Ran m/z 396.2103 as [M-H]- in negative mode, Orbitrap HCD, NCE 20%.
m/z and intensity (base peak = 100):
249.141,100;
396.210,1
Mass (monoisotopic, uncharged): 397.2166
Which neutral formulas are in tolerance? C25H32ClNO (+0.8 ppm), C15H35N5O3S2 (-1.4 ppm), C13H29F2N9OS (-2.0 ppm), C23H28FN3O2 (+2.6 ppm), C15H32FN5O4S (+4.2 ppm); 28 CHNOPSFCl formulas within 5 ppm
Formula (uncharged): C23H28FN3O2
Detected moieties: amide; urea; benzene ring; piperidine; aryl fluoride
Proper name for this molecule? N3-[(4-FLUOROPHENYL)METHYL]-3-METHYL-N1-(2-PHENYLETHYL)PIPERIDINE-1,3-DICARBOXAMIDE
Structure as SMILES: CC1(C(=O)NCc2ccc(F)cc2)CCCN(C(=O)NCCc2ccccc2)C1
